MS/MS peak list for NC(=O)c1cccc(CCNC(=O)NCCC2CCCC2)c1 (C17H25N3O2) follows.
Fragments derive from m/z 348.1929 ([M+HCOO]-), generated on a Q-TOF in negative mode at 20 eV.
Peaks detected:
STRONG [>30%]: 146.0611 302.1867 348.1935. MEDIUM [5-30%]: 155.1178.
